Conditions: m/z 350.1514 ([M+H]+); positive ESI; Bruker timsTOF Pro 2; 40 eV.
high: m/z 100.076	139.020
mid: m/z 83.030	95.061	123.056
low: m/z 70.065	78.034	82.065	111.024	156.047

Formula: C17H20FN3O4
Smiles: O1CCC(NC(=O)c2cccc(F)c2O)(c2nc(C(C)C)no2)CC1
